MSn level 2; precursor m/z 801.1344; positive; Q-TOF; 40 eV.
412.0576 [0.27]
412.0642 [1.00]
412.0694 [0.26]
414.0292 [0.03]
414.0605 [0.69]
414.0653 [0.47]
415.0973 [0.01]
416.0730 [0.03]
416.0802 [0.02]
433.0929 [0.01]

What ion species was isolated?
[2M+Na]+
Molecular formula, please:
C18H20BrN3O2
Assign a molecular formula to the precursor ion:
C36H40Br2N6NaO4+
